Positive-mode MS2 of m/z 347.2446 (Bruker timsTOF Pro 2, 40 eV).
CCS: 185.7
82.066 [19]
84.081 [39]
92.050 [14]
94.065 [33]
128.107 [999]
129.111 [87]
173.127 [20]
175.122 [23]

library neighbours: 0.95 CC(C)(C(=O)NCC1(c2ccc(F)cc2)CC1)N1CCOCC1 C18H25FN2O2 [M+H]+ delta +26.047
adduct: [M+H]+
formula: C19H30N4O2
precursor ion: C19H31N4O2+
fragments: 128.107 C7H14NO+, 94.065 C6H8N+, 84.081 C5H10N+
smiles: CC(C)(C(=O)NC1CCN(Cc2cccnc2)CC1)N1CCOCC1
